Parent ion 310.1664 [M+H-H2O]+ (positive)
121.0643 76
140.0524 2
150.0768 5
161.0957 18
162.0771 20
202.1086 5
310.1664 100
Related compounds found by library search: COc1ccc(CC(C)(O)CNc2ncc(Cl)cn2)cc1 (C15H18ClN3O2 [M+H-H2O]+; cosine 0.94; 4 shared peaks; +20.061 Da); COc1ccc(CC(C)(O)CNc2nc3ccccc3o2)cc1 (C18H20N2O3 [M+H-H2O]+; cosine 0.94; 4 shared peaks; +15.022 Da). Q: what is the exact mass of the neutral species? 327.1695. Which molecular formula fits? C17H21N5O2. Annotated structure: COc1ccc(CC(C)(O)CNc2ncnc3c2ncn3C)cc1. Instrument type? Orbitrap ID-X. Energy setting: 20% (normalized).
